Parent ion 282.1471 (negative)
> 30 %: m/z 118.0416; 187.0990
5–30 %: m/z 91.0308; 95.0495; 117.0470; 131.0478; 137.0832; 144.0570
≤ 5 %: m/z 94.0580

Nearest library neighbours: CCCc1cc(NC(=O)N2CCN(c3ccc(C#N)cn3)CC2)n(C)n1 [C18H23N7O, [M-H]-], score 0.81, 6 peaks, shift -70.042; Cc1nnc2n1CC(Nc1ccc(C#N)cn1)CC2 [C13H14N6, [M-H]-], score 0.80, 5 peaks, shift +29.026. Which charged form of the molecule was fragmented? [M-H]-. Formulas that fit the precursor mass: C14H17N7 (-0.6 ppm), C11H26NO5P (-1.7 ppm), C11H18FN7O (-4.6 ppm); 16 CHNOPSFCl formulas within 10 ppm. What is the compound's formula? C14H17N7. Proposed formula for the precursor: C14H16N7-. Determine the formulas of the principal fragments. 187.0990 C10H11N4-; 144.0570 C8H6N3-; 118.0416 C6H4N3-. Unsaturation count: 10. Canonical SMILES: Cc1nc(CN2CCN(c3ccc(C#N)cn3)CC2)n[nH]1. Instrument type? Bruker timsTOF Pro 2. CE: 40 eV. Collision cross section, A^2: 173.4.
